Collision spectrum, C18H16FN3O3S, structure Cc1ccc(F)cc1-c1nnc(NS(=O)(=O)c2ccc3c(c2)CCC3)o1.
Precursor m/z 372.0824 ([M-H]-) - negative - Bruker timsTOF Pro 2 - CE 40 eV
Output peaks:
strong (>30%): 221.0394
medium (5-30%): 181.0333 [C9H9O2S-] 191.0500
Collision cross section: 188.6
